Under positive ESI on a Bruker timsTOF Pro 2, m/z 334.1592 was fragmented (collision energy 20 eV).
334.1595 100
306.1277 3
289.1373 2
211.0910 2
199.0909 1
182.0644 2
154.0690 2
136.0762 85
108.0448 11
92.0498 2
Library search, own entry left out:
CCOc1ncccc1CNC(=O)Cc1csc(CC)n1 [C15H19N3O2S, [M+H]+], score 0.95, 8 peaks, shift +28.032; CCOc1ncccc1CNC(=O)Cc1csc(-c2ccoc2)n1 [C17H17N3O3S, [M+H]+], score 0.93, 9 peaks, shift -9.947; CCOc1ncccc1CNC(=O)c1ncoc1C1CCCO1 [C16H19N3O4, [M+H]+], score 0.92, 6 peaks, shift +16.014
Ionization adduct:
[M+H]+
Proposed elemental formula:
C17H23N3O2S
Predicted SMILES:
n1cccc(CNC(=O)Cc2csc(C(C)(C)C)n2)c1OCC
Name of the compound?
2-(2-tert-butyl-1,3-thiazol-4-yl)-N-[(2-ethoxypyridin-3-yl)methyl]acetamide
